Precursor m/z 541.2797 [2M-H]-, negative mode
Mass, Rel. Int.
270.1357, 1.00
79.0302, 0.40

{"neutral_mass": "271.1433", "formula": "C14H17N5O", "precursor_ion": "C28H33N10O2-", "smiles": "Cc1c(NC(=O)c2ccnnc2)cnn1C1CCCC1", "instrument": "Bruker timsTOF Pro 2", "collision_energy": "60 eV", "ccs": "241.1"}
